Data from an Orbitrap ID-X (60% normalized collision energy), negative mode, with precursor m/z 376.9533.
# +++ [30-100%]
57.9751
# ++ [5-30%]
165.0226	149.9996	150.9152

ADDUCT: [M-H]-
FORMULA: C14H11BrN4S2
PRECURSOR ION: C14H10BrN4S2-
RDBE: 11
GROUPS: thioether, benzene ring, thiazole, pyrimidine, aryl bromide
SMILES: CSc1cnc(Nc2nc(-c3ccc(Br)cc3)cs2)nc1
